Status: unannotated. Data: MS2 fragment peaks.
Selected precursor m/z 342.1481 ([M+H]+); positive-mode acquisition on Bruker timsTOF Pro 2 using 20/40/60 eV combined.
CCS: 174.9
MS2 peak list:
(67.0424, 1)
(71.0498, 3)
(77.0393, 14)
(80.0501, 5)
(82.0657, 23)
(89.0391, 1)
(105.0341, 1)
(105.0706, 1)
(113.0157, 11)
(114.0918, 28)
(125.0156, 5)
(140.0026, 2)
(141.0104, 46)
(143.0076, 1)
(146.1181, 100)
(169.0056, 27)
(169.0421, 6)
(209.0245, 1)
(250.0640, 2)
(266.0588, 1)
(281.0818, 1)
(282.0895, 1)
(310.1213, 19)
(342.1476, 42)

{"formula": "C17H24ClNO4", "groups": "amide, methoxy, benzene ring, pyrrolidine, aryl chloride", "smiles": "c1(Cl)cccc(CC(=O)N2CC(OC)CC2COC)c1OCC", "name": "2-(3-chloro-2-ethoxyphenyl)-1-[(2S,4R)-4-methoxy-2-(methoxymethyl)pyrrolidin-1-yl]ethan-1-one"}
